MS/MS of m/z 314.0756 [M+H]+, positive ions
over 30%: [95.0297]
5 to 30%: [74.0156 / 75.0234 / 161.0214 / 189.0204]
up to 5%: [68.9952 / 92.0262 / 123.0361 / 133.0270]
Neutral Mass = 313.0674
Formula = C13H10F3N3O3
Smiles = Cc1cc(NC(=O)c2ccc(OC(F)(F)F)cc2)nc(=O)[nH]1
Instrument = Bruker timsTOF Pro 2
Collision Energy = 60 eV
Ccs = 170.4
